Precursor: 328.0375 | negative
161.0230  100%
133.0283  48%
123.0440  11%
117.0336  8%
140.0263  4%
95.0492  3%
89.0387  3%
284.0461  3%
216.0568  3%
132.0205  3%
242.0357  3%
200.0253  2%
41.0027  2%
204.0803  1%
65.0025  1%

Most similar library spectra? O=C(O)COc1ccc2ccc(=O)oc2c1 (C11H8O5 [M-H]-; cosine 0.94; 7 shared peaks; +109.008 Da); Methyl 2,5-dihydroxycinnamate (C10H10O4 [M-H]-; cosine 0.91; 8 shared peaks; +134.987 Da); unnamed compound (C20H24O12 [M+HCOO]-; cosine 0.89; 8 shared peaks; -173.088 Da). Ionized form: [M-H]-. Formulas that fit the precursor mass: C15H8FN3O5 (-0.1 ppm), C17H12ClNO4 (-2.2 ppm), C12H9F2N3O6 (-3.5 ppm), C11H15F3NO3PS (-4.4 ppm); 42 CHNOPSFCl formulas within 5 ppm. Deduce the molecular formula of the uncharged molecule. C17H12ClNO4. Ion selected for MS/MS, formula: C17H11ClNO4-. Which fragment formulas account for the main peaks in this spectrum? 161.0230 C9H5O3-; 140.0263 C7H7ClN-; 133.0283 C8H5O2-; 117.0336 C8H5O-; 89.0387 C7H5-. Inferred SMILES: Cc1ccc(Cl)cc1NC(=O)c1cc2ccc(O)cc2oc1=O. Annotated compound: N-(5-chloro-2-methylphenyl)-7-hydroxy-2-oxo-2H-chromene-3-carboxamide. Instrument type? Orbitrap ID-X. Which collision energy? 60% (normalized).
